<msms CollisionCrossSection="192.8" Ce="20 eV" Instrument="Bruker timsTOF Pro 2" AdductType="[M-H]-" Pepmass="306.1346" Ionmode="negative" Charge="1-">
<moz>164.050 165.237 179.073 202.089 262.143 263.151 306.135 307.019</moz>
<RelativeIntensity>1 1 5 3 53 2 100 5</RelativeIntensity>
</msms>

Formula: C16H21NO5
Smiles: COc1c(C)cc(C(=O)N2CCOCC2CC(=O)O)cc1C
